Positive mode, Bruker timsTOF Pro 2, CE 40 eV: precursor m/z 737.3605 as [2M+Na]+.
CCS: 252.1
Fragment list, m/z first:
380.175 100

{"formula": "C20H24FN3O2", "fragments": "380.175 C20H24FN3NaO2+"}
